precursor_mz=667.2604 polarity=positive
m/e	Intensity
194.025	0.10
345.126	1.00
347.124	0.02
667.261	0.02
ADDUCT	[2M+Na]+
NEUTRAL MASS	322.1351
FORMULA	C16H22N2O3S
PRECURSOR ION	C32H44N4NaO6S2+
RDBE	7
SMILES	CC(C)c1nc(C(=O)N2C(C(=O)O)CC3CCCCC32)cs1
INSTRUMENT	Bruker timsTOF Pro 2
COLLISION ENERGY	stepped 20/40/60 eV
CCS	255.7
